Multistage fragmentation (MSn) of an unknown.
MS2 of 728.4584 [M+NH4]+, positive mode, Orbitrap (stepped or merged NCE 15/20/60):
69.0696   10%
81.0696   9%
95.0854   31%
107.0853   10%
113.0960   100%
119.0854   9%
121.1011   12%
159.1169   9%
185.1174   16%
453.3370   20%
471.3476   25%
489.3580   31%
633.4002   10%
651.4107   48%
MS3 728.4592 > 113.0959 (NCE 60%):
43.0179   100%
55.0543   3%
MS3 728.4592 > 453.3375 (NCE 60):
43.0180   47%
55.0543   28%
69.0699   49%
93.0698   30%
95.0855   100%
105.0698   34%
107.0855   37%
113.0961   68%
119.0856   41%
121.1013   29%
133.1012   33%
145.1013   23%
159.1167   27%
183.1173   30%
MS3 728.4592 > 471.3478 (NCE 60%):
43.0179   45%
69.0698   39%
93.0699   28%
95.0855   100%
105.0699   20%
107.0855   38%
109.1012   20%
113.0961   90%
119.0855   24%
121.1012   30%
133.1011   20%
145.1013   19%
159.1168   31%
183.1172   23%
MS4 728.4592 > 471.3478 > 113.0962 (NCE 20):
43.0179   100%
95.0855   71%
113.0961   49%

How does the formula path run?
C38H66NO12+ -(C31H53NO11)-> C7H13O+
C38H66NO12+ -(C8H21NO9)-> C30H45O3+
C38H66NO12+ -(C8H19NO8)-> C30H47O4+ -(C23H34O3)-> C7H13O+
What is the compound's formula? C38H62O12
Compound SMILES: CC(=O)OC1CC2(C)C3CC=C4C(CC(OC5OC(CO)C(O)C(O)C5O)C(O)C4(C)C)C3(C)CCC2(C)C1C(C)(O)C(=O)CCC(C)(C)O
